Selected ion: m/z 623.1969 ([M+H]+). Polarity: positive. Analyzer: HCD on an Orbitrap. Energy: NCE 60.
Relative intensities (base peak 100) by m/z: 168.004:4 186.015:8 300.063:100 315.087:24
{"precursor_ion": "C29H35O15+", "formula": "C29H34O15", "name": "Pectolinarin", "smiles": "COc1ccc(-c2cc(=O)c3c(O)c(OC)c(OC4OC(COC5OC(C)C(O)C(O)C5O)C(O)C(O)C4O)cc3o2)cc1", "reported_from": "Cirsium japonicum, Linaria vulgaris, Cirsium rhinoceros and 4 more"}
